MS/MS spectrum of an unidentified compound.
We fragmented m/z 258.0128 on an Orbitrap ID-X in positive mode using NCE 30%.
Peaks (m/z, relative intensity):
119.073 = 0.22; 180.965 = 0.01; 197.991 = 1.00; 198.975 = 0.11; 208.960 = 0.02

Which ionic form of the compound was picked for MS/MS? [M+H]+. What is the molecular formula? C10H12BrNO2. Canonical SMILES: COC(=O)C(N)Cc1ccc(Br)cc1.
